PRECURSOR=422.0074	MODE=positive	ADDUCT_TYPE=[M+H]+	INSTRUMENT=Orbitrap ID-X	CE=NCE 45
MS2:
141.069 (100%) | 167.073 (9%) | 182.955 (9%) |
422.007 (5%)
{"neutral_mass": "420.9997", "formula": "C19H12BrN5S", "fragments": "141.069 C11H9+", "smiles": "Brc1cncc(-c2nnc3sc(Cc4cccc5ccccc45)nn23)c1"}
